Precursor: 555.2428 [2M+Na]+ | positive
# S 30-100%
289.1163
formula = C13H18N2O4
instrument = Bruker timsTOF Pro 2
collision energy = 20 eV
ccs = 222.3
